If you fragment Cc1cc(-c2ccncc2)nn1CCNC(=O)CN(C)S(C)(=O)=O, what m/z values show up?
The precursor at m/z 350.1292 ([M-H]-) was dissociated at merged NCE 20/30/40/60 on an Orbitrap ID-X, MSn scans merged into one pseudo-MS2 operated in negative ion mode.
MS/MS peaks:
63.9617 11 | 78.9851 30 | 130.0657 7 | 158.0716 100 | 272.1497 4
